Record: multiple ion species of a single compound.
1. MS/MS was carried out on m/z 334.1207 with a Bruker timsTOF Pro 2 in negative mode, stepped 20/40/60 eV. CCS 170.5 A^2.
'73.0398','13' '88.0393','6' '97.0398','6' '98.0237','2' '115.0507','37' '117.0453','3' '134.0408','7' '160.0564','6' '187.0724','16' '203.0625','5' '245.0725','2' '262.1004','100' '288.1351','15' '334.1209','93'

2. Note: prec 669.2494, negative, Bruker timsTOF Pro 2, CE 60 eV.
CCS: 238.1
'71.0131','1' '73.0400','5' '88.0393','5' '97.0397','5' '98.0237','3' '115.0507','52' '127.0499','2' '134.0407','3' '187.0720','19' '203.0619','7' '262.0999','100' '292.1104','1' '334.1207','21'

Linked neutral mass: 335.1280 from 334.1207 as [M-H]-; 335.1283 from 669.2494 as [2M-H]-
1. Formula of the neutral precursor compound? C16H18FN3O4
2. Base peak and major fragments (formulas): from the [M-H]- precursor, 262.1004 C13H13FN3O2-; 187.0724 C7H11N2O4-; 160.0564 C10H7FN-; 134.0408 C8H5FN-; 115.0507 C4H7N2O2-
3. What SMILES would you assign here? CC(=O)NC(Cc1c[nH]c2cc(F)ccc12)C(=O)NCCC(=O)O
